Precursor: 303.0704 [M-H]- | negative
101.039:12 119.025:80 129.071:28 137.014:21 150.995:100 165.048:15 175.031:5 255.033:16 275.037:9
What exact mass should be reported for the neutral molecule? 304.0779. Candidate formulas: C9H22ClN2O3PS (-0.2 ppm), C16H14ClFN2O (-0.6 ppm), C14H18F2OS2 (+3.2 ppm), C9H13FN6O3S (+7.5 ppm), C13H20O4S2 (-8.6 ppm); 61 CHNOPSFCl formulas within 10 ppm. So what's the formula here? C16H14ClFN2O. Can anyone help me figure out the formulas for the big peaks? 275.037 C14H9ClFN2O-, 255.033 C14H8ClN2O-, 165.048 C10H10Cl-, 150.995 C8H4ClO-, 129.071 C10H9-, 119.025 C6H3N2O-, 101.039 C8H5-. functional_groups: amide; benzene ring; pyridine; aryl fluoride; aryl chloride. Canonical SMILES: O=C(Nc1ccncc1F)C1(c2ccc(Cl)cc2)CCC1. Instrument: Bruker timsTOF Pro 2. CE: 40 eV. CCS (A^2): 180.8.
